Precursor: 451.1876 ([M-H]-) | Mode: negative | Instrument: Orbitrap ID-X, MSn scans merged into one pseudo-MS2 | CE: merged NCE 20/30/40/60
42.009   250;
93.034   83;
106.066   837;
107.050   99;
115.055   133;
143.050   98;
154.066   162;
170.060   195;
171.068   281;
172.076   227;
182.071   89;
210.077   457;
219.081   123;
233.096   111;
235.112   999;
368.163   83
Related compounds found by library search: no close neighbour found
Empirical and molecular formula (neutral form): C26H24N6O2
Formula, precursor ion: C26H23N6O2-
Peak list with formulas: 235.112 C17H15O-; 233.096 C17H13O-; 210.077 C11H8N5-; 172.076 C11H10NO-; 170.060 C11H8NO-; 154.066 C11H8N-; 107.050 C7H7O-; 106.066 C7H8N-
What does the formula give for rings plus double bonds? 18
Proposed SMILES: c1(C)ccccc1NC(=O)C1=C(C)Nc2nnnn2C1c1ccccc1OCc1ccccc1
